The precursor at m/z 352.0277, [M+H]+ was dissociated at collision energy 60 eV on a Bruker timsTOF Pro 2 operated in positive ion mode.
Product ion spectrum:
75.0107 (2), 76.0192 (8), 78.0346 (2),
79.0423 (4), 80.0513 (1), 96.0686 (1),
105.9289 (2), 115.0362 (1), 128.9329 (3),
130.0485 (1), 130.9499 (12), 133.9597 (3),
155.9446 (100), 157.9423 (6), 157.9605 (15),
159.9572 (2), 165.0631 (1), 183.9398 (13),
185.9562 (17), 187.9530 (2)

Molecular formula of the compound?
C12H13BrF3N3O
Elucidated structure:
NC1CCC(C(F)(F)F)N(C(=O)c2cncc(Br)c2)C1
